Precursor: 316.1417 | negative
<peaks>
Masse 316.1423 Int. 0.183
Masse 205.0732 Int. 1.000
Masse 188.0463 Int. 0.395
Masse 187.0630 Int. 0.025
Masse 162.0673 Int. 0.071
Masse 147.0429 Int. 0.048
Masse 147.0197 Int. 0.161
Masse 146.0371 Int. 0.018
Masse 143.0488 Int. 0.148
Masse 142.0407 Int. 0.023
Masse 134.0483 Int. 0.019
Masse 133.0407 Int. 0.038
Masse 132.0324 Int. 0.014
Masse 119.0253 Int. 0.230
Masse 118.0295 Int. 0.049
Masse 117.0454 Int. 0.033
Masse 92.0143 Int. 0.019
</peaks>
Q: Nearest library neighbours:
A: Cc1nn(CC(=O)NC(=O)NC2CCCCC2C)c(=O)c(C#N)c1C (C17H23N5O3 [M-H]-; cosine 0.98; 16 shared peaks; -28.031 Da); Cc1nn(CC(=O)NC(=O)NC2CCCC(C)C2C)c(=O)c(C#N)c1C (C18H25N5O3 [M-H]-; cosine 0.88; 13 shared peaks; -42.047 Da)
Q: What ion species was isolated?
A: [M-H]-
Q: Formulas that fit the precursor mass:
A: C15H19N5O3 (+0.6 ppm), C12H23ClF3N3O (+2.5 ppm), C13H18F3N5O (+8.3 ppm); 31 CHNOPSFCl formulas within 10 ppm
Q: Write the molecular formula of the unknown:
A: C15H19N5O3
Q: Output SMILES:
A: Cc1nn(CC(=O)NC(=O)NC2CCCC2)c(=O)c(C#N)c1C
Q: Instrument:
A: Bruker timsTOF Pro 2
Q: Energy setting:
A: 20/40/60 eV combined
Q: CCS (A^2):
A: 183.0
